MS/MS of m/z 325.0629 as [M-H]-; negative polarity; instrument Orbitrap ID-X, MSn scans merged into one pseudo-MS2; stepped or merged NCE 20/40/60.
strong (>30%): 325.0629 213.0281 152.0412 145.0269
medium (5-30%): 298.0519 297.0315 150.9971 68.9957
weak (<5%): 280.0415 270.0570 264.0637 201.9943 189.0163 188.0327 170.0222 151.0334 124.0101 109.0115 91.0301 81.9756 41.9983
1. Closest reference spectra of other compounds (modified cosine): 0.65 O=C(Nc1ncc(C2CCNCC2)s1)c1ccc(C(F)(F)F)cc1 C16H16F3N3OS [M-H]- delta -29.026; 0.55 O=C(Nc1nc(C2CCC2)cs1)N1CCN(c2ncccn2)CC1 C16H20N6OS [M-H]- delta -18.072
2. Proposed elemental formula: C15H13F3N2OS
3. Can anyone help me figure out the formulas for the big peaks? 152.0412 C7H8N2S-, 150.9971 C6H3N2OS-, 145.0269 C7H4F3-
4. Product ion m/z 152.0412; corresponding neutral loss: C8H4F3O
5. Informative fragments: 41.9983 = cyanate
6. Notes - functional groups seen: amide, benzene ring, thiazole, trifluoromethyl
7. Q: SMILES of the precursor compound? C1CCCc2nc(NC(=O)c3cccc(C(F)(F)F)c3)sc21
